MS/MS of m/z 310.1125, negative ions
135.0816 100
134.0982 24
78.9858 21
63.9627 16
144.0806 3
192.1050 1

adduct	[M-H]-
neutral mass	311.1191
formula	C15H21NO4S
fragments	135.0816 C9H11O-; 134.0982 C9H12N-; 78.9858 CH3O2S-
smiles	C1CC(NC(=O)COc2c(C)cc(C)cc2C)CS1(=O)=O
instrument	Bruker timsTOF Pro 2
collision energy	40 eV
ccs	173.1
